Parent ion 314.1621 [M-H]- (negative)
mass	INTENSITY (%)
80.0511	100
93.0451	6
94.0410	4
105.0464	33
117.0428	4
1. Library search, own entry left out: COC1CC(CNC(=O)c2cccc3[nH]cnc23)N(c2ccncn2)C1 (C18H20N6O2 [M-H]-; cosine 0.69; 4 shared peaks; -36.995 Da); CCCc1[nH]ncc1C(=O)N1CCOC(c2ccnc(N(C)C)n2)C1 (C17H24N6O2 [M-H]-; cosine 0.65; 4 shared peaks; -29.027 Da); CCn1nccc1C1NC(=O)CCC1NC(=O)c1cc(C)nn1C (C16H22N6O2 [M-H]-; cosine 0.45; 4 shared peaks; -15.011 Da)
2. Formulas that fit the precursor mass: C16H21N5O2 (-0.5 ppm), C16H29NOS2 (+1.0 ppm), C11H24F3N5S (-3.4 ppm), C14H26N3O3P (-5.7 ppm), C10H23F2N5O4 (-7.7 ppm); 23 CHNOPSFCl formulas within 10 ppm
3. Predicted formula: C16H21N5O2
4. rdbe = 9
5. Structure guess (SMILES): COC1CC(CNC(=O)c2cc[nH]c2C)N(c2ccncn2)C1
6. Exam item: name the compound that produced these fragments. N-{[(2R,4R)-4-methoxy-1-(pyrimidin-4-yl)pyrrolidin-2-yl]methyl}-2-methyl-1H-pyrrole-3-carboxamide
7. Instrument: Bruker timsTOF Pro 2
8. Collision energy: 60 eV
9. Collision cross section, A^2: 182.8
